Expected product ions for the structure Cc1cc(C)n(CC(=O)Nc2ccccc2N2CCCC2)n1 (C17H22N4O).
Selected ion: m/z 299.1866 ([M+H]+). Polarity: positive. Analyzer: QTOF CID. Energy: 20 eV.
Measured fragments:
109.076 / 12
137.071 / 58
139.087 / 6
161.108 / 7
163.124 / 63
203.119 / 68
281.176 / 9
299.187 / 100
CCS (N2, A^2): 172.3
